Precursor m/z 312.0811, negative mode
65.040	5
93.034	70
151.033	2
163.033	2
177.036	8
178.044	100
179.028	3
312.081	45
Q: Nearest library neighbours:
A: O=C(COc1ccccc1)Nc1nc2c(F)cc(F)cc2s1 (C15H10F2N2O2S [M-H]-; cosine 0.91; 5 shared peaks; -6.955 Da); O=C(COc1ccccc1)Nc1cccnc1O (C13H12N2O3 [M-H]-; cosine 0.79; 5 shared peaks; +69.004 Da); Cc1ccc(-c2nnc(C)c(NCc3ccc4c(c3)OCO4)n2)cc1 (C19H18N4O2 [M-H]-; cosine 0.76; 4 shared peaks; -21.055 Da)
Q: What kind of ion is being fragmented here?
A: [M-H]-
Q: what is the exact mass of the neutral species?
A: 313.0885
Q: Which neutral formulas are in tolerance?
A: C16H15N3O2S (-0.4 ppm), C15H17ClFNO3 (+0.9 ppm), C8H19N5O4S2 (+1.7 ppm), C12H18ClF2NO4 (-2.8 ppm); 26 CHNOPSFCl formulas within 5 ppm
Q: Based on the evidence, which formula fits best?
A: C16H15N3O2S
Q: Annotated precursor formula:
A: C16H14N3O2S-
Q: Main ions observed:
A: 178.044 C8H8N3S-, 177.036 C8H7N3S-, 93.034 C6H5O-
Q: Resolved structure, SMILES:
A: Cc1cc(C)c2sc(NC(=O)COc3ccccc3)nc2n1
Q: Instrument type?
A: Orbitrap ID-X, MSn scans merged into one pseudo-MS2
Q: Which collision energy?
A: NCE 20/40/45/60 merged
